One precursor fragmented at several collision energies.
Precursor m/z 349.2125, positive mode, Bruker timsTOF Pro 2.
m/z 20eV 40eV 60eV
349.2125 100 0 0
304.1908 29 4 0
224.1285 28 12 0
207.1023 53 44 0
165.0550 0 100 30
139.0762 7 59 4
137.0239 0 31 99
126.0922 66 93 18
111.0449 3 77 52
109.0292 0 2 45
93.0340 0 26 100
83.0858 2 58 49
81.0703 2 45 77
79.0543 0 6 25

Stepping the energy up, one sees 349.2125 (C19H29N2O4+) lose its lead to 93.0340 (C6H5O+).
adduct: [M+H]+
formula: C19H28N2O4
smiles: C1CC(NC(=O)c2ccc(OCCC)c(OCC)c2)CCC1C(N)=O
